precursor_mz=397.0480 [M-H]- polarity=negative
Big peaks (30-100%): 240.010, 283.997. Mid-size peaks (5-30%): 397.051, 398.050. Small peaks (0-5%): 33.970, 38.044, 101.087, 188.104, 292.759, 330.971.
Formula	C16H16Cl2N4O4
Fragments	240.010 C10H8Cl2N3-
Smiles	CCc1nc(C(=O)N2CCOCC2C(=O)O)nn1-c1c(Cl)cccc1Cl
Instrument	Bruker timsTOF Pro 2
Collision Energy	20 eV
Ccs	198.4
